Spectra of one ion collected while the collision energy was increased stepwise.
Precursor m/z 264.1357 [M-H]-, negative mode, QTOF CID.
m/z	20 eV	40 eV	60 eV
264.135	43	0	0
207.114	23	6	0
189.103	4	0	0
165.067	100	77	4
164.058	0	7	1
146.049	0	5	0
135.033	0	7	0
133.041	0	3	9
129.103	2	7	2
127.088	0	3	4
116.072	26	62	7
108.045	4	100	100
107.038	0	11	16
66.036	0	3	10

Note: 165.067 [C8H9N2O2-] is the top peak at low CE, replaced by 108.045 [C6H6NO-] once the energy is high.
- Product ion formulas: 207.114 C11H15N2O2-, 165.067 C8H9N2O2-, 108.045 C6H6NO-, 107.038 C6H5NO-, 66.036 C4H4N-
- Elemental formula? C13H19N3O3
- Which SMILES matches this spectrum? N(CCC)(CC(=O)NC)C(=O)c1ccc(C)[nH]c1=O
